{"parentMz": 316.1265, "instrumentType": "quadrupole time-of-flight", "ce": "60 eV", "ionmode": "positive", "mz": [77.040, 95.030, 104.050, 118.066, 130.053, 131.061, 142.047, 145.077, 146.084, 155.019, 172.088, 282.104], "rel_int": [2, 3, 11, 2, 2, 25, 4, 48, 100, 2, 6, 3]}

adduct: [M+H]+
formula: C17H15F2N3O
groups: amide; benzene ring; imidazole; aryl fluoride
smiles: Cc1nc2cc(C(=O)N(C)c3cc(F)ccc3F)ccc2n1C
name: N-(2,5-difluorophenyl)-N,1,2-trimethyl-1H-1,3-benzodiazole-5-carboxamide
